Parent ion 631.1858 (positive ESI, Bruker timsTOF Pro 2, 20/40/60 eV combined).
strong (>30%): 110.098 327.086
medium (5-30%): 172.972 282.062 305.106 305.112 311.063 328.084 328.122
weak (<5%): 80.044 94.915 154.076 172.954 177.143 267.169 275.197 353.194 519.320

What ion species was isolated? [2M+Na]+. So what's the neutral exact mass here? 304.0994. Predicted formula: C14H16N4O2S. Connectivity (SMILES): c1c(C(=O)N2CCN(C(=O)c3ccsc3)CC2)cnn1C.
